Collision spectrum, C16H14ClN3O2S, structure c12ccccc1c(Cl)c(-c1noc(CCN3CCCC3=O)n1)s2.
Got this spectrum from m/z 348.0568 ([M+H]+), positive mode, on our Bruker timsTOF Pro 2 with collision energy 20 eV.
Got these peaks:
strong (>30%): 98.0605 140.0716
medium (5-30%): 86.0602 263.0043 348.0574
weak (<5%): 200.0405 227.0281
